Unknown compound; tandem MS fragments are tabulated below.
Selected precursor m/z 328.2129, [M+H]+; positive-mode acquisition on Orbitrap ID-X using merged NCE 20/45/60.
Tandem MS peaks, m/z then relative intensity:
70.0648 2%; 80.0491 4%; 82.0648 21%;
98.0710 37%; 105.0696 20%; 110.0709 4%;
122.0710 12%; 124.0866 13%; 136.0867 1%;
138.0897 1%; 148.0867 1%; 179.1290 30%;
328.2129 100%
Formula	C18H25N5O
Groups	amide; tertiary amine; benzene ring; piperazine; imidazole
Smiles	Cc1ccc(CNC(=O)CN2CCN(c3nccn3C)CC2)cc1
